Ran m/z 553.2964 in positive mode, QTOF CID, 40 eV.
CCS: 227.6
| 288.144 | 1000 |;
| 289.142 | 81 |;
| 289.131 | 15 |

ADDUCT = [2M+Na]+
NEUTRAL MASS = 265.1539
FORMULA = C12H19N5O2
